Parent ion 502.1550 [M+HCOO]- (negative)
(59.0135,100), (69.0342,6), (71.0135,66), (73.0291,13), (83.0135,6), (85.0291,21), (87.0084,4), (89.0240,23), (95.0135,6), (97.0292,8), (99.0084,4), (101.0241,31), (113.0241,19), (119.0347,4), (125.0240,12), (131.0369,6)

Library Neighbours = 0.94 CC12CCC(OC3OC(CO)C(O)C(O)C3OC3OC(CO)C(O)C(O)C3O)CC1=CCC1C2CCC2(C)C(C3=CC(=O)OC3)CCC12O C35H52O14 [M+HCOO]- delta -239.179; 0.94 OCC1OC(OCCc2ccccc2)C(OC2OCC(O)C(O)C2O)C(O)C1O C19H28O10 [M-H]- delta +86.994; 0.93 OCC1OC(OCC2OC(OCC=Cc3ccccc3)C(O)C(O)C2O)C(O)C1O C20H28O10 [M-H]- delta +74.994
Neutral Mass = 457.1584
Formula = C20H27NO11
Precursor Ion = C21H28NO13-
Class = Organooxygen compounds / Carbohydrates and carbohydrate conjugates
Np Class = Amino acids and Peptides > Amino acid glycosides > Cyanogenic glycosides
Smiles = N#CC(OC1OC(COC2OC(CO)C(O)C(O)C2O)C(O)C(O)C1O)c1ccccc1
Reported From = Prunus armeniaca, Prunus persica, Prunus domestica and others
Instrument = Orbitrap ID-X
Collision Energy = NCE 60
